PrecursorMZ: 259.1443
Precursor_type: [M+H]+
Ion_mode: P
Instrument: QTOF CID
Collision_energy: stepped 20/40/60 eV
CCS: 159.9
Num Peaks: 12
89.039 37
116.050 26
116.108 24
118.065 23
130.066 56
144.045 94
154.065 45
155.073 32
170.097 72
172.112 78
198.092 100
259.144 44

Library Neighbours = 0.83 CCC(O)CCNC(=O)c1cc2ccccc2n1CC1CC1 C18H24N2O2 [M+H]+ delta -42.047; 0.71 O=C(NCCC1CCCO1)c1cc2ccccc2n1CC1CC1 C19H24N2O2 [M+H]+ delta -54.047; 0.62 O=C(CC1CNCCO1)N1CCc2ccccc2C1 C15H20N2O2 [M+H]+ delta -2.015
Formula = C15H18N2O2
Smiles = O=C(NCCO)c1cc2ccccc2n1CC1CC1
